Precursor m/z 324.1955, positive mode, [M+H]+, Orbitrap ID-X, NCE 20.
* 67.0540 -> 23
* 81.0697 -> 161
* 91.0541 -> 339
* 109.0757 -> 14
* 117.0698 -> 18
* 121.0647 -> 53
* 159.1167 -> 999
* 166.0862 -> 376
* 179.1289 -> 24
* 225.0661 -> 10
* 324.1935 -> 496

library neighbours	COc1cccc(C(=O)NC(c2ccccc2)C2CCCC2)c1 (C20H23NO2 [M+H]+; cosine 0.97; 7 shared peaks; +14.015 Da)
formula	C21H25NO2
fragments	166.0862 C9H12NO2+, 159.1167 C12H15+, 121.0647 C8H9O+, 91.0541 C7H7+, 81.0697 C6H9+
rdbe	10
